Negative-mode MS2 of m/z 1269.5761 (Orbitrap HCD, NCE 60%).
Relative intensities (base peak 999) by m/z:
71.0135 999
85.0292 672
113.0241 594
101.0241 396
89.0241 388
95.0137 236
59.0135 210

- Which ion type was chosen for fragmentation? [M+HCOO]-
- Proposed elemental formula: C57H92O28
- Main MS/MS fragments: 113.0241 C5H5O3-; 101.0241 C4H5O3-; 95.0137 C5H3O2-; 89.0241 C3H5O3-; 85.0292 C4H5O2-; 71.0135 C3H3O2-; 59.0135 C2H3O2-
- What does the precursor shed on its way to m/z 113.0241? C53H88O27
- Into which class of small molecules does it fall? Lipids and lipid-like molecules > Steroids and steroid derivatives > Steroidal glycosides
- Write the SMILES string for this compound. C1(O)C(CO)OC(OC2C(OC3CCC4(C)C(=CCC5C4CCC4(C)C5CC5OC6(CCC(C)(COC7OC(CO)C(O)C(O)C7O)O6)C(C)C54)C3)OC(CO)C(OC3OC(C)C(O)C(O)C3O)C2O)C(O)C1OC1OC(CO)C(O)C(O)C1O
- Dominant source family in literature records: Poaceae
